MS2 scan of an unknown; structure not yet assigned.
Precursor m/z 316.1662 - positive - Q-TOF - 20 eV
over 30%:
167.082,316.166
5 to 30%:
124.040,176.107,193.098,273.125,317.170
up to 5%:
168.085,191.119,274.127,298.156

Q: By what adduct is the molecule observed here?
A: [M+H]+
Q: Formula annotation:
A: C17H21N3O3
Q: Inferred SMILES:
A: Cc1oc(C)nc1C(=O)N1CCN(c2cccc(OC)c2)CC1
